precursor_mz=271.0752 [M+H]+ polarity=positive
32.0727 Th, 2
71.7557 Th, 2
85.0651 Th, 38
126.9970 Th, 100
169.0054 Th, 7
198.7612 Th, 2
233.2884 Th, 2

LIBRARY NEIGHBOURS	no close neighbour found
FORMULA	C11H14N2O4S
SMILES	COC1CC(OC(=O)c2csc(NC(C)=O)n2)C1
NAME	3-methoxycyclobutyl 2-acetamido-1,3-thiazole-4-carboxylate
INSTRUMENT	Bruker timsTOF Pro 2
COLLISION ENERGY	40 eV
CCS	161.3
